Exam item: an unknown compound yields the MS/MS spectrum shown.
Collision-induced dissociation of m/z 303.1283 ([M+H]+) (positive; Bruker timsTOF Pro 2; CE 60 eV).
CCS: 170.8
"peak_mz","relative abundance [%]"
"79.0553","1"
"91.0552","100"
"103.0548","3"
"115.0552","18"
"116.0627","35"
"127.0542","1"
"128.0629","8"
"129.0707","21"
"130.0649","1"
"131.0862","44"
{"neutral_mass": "302.1201", "precursor_ion": "C15H19N4OS+", "fragments": "131.0862 C10H11+, 129.0707 C10H9+, 128.0629 C10H8+, 116.0627 C9H8+, 115.0552 C9H7+, 103.0548 C8H7+, 91.0552 C7H7+", "diagnostic_ions": "91.0552 = benzyl/tropylium", "formula": "C15H18N4OS", "rdbe": "9", "groups": "urea; benzene ring", "smiles": "CC(NC(=O)N1Cc2ccccc2CC1C)c1csnn1"}
